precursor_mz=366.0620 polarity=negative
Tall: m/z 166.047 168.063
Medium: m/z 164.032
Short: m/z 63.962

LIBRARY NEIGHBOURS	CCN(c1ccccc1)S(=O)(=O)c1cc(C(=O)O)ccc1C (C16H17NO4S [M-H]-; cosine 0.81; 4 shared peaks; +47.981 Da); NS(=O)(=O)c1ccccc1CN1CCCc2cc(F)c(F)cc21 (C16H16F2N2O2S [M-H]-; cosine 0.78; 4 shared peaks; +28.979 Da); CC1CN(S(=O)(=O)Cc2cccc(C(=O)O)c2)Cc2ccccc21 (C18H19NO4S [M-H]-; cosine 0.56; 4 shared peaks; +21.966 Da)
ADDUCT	[M-H]-
FORMULA	C17H15F2NO4S
FRAGMENTS	168.063 C9H8F2N-, 166.047 C9H6F2N-
GROUPS	carboxylic acid, aniline nitrogen, sulfonamide, benzene ring, aryl fluoride
SMILES	N1(S(=O)(=O)c2ccc(C)c(C(=O)O)c2)CCCc2c(F)cc(F)cc21
INSTRUMENT	Bruker timsTOF Pro 2
COLLISION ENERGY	60 eV
CCS	178.0
